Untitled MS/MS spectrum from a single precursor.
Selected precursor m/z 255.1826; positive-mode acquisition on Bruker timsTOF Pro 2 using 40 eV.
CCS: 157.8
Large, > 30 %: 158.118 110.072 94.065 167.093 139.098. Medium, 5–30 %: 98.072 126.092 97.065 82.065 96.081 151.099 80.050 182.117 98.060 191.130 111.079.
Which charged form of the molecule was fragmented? [M+H]+. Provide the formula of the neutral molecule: C12H22N4O2. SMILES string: C1(COC)CC(OC)CN1Cc1n[nH]c(CC)n1.
